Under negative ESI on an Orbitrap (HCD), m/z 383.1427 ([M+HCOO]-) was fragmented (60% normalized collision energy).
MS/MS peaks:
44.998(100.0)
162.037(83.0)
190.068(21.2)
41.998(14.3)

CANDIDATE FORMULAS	C17H20F2N2O3 (+0.9 ppm), C12H18N8O4 (-1.8 ppm), C14H21F3N2O4 (-2.5 ppm); 28 CHNOPSFCl formulas within 5 ppm
FORMULA	C17H20F2N2O3
PRECURSOR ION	C18H21F2N2O5-
FRAGMENTS	162.037 C9H5FNO-; 41.998 CNO-
DIAGNOSTIC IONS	41.998 = cyanate
SMILES	NC(=O)C1(O)CCN(C(=O)C2(c3ccc(F)cc3F)CCC2)CC1
